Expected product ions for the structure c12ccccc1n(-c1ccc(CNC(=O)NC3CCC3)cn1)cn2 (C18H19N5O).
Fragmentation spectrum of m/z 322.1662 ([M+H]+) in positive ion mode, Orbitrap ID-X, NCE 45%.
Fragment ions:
peak_mz	int [%]
149.059	3
208.087	3
209.095	9
225.114	6
251.093	100
